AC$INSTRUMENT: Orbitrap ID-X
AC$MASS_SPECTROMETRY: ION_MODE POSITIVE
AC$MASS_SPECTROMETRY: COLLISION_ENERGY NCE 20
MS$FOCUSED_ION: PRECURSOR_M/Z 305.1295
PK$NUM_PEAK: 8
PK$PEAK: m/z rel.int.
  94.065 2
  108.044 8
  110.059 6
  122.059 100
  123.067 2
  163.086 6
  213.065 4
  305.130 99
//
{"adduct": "[M+H]+", "neutral_mass": "304.1223", "precursor_ion": "C16H18FN2O3+", "fragments": "163.086 C9H11N2O+, 122.059 C7H8NO+, 110.059 C6H8NO+, 108.044 C6H6NO+", "formula": "C16H17FN2O3", "rdbe": "9", "groups": "amide; methoxy; benzene ring; pyridine; aryl fluoride", "smiles": "COc1ncccc1CN(C)C(=O)COc1ccc(F)cc1", "name": "2-(4-FLUOROPHENOXY)-N-[(2-METHOXYPYRIDIN-3-YL)METHYL]-N-METHYLACETAMIDE"}
